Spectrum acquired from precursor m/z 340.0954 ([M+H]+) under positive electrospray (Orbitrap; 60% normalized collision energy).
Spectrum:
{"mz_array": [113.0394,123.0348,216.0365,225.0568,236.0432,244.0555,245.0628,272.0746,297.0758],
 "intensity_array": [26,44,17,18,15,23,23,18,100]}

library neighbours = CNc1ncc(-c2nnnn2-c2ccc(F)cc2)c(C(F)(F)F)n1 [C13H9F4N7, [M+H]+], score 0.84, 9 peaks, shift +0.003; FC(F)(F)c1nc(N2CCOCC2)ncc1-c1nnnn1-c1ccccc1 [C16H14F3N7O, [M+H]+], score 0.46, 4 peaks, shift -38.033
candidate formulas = C7H20ClF2N7S2 (+0.9 ppm), C17H14ClN5O (-1.7 ppm), C14H17N3O5S (-2.3 ppm), C15H18NO6P (+2.8 ppm), C12H11F2N7O3 (-3.0 ppm); 44 CHNOPSFCl formulas within 5 ppm
formula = C17H14ClN5O
fragments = 297.0758 C15H12ClN5+
groups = amide; benzene ring; aryl chloride
smiles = CC1Cc2ccccc2N1C(=O)c1nnn(-c2ccc(Cl)cc2)n1
